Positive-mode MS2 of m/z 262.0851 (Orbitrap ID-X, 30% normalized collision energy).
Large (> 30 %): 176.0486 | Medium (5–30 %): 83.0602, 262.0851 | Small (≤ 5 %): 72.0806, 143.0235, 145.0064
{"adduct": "[M+H]+", "candidate_formulas": "C9H15N3O4S (-1.9 ppm), C6H13F2N3O6 (+2.2 ppm), C9H12F5NO2 (-3.8 ppm), C11H16ClNO4 (+4.0 ppm); 17 CHNOPSFCl formulas within 5 ppm", "formula": "C9H15N3O4S", "precursor_ion": "C9H16N3O4S+", "smiles": "CC(C)(C(=O)O)N(C)S(=O)(=O)c1ccnn1C"}
